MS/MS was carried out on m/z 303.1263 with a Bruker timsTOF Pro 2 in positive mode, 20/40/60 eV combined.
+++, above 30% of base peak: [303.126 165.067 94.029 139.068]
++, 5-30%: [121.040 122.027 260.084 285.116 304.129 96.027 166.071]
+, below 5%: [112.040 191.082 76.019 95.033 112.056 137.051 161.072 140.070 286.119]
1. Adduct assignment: [M+H]+
2. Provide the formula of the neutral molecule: C15H15FN4O2
3. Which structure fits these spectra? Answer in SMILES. C1CN(C(=O)c2cc(O)ccn2)CCN1c1ccc(F)cn1
